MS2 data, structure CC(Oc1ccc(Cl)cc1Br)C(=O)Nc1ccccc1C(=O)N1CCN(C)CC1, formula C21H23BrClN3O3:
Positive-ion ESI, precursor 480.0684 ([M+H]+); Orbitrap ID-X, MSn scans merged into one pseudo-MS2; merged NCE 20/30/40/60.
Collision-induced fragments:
           m/z (Th)  relative abundance
=======================================
             55.018                 349
             58.065                 420
            101.107                 999
            120.044                 225
            146.060                 437
            174.055                 846
            175.063                 570
            379.968                 851
